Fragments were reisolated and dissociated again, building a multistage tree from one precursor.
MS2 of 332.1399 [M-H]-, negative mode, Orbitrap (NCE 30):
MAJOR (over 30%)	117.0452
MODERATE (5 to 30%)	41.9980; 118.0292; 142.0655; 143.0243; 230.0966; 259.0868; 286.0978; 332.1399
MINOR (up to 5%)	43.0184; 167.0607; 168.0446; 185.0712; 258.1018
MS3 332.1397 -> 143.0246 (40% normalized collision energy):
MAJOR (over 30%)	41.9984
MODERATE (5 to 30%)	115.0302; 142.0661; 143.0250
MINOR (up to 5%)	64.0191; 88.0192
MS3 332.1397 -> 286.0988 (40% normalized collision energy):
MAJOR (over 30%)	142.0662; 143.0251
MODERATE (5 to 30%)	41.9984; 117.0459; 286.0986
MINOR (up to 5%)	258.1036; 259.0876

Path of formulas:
C20H18N3O2- -(C12H15NO)-> C8H3N2O-
C20H18N3O2- -(C2H6O)-> C18H12N3O-
formula	C20H19N3O2
name	N'-(2-ethoxybenzylidene)-2-methyl-3-quinolinecarbohydrazide
smiles	CCOc1ccccc1C=NNC(=O)c1cc2ccccc2nc1C
